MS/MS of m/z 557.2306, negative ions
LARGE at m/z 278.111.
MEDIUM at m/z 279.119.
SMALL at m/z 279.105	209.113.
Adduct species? [2M-H]-
Elemental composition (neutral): C11H16F3N3O2
Formula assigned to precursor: C22H31F6N6O4-
Compound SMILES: CC(C)Cc1cc(C(=O)NCC(O)C(F)(F)F)[nH]n1
Which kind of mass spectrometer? Bruker timsTOF Pro 2
Energy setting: 20 eV
CCS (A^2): 225.9
